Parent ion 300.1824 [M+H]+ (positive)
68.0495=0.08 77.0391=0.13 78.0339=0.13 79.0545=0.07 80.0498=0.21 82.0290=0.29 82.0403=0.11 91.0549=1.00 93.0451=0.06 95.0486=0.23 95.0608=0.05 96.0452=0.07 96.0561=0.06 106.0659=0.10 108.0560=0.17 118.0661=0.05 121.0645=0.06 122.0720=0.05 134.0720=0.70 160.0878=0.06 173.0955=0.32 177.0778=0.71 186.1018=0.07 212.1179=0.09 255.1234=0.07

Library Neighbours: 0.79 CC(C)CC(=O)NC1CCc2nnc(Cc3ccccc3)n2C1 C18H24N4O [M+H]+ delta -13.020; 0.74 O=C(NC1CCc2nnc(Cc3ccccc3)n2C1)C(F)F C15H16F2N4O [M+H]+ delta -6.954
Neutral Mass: 299.1746
Formula: C16H21N5O
Precursor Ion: C16H22N5O+
Fragments: 177.0778 C8H9N4O+, 134.0720 C7H8N3+, 91.0549 C7H7+, 82.0290 C4H4NO+, 80.0498 C5H6N+
Smiles: CCNC(=O)NC1CCc2nnc(Cc3ccccc3)n2C1
Instrument: Bruker timsTOF Pro 2
Collision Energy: 60 eV
Ccs: 171.5
